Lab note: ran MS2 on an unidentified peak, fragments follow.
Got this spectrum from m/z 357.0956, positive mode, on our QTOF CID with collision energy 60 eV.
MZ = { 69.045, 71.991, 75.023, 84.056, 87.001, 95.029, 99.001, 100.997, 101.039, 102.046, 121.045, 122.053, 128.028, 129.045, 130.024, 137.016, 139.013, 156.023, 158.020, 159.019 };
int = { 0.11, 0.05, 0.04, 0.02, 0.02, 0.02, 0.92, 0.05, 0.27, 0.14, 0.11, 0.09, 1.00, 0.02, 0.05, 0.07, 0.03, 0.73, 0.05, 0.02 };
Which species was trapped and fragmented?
[M+H]+
Molecular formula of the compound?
C15H18ClFN4OS
Structural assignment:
Cc1nnc(SC(C)c2ccc(F)c(Cl)c2)n1CC(=O)N(C)C
